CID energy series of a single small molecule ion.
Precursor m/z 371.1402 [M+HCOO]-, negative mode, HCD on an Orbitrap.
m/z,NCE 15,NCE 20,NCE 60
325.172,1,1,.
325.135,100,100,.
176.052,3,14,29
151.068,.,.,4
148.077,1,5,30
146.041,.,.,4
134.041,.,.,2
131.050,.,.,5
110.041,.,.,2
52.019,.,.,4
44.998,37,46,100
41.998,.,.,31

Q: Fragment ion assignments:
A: 325.135 C19H18FN2O2-; 176.052 C10H7FNO-; 148.077 C9H10NO-; 41.998 CNO-
Q: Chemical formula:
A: C19H19FN2O2
Q: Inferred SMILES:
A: O=C(CCc1ccccc1)NC1CC(=O)N(c2ccc(F)cc2)C1
